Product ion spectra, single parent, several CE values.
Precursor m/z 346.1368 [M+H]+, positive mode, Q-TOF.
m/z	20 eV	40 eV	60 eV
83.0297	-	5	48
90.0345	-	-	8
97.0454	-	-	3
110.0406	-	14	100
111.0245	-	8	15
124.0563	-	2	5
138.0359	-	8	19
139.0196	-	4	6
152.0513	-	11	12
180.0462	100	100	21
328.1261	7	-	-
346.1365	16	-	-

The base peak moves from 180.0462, C9H7FNO2+, at the lowest energy to 110.0406, C6H5FN+, at the highest.
fragments	180.0462 C9H7FNO2+; 110.0406 C6H5FN+
formula	C18H17F2N3O2
smiles	CC(=O)Nc1ccc(F)c(C(=O)Nc2c(F)cccc2NC2CC2)c1
